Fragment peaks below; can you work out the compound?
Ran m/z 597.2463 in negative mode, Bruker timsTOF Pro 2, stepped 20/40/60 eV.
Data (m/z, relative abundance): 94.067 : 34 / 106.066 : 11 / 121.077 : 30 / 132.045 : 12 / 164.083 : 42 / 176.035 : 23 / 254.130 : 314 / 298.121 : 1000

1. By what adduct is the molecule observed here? [2M-H]-
2. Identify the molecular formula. C16H17N3O3
3. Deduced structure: Cc1ccc(NC(=O)c2c(C3CC3)cnn2C)cc1C(=O)O
